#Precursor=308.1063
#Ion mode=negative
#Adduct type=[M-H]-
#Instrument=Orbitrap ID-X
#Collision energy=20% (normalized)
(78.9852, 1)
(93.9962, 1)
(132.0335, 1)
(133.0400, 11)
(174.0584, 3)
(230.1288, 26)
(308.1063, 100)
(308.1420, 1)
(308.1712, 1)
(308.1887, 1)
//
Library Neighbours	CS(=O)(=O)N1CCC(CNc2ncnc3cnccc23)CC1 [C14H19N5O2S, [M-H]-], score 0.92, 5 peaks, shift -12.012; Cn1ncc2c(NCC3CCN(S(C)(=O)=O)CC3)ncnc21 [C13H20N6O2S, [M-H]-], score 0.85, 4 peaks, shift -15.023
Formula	C14H19N3O3S
Fragments	230.1288 C13H16N3O-, 174.0584 C7H12NO2S-, 133.0400 C7H5N2O-
Smiles	CS(=O)(=O)N1CCC(CNc2nc3ccccc3o2)CC1
